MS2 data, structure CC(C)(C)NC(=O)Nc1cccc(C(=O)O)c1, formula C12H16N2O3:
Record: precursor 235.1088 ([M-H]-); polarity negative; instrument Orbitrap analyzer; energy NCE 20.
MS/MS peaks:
s, > 30 %: 136.0398 [C7H6NO2-]. m, 5–30 %: 235.1079 [C12H15N2O3-]	191.1182 [C11H15N2O-]	92.0501 [C6H6N-].
